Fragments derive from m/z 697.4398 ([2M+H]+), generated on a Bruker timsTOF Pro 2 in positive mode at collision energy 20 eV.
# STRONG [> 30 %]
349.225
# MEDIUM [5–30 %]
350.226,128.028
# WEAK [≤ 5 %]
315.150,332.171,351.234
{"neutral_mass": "348.2161", "formula": "C18H28N4O3", "fragments": "349.225 C18H29N4O3+"}
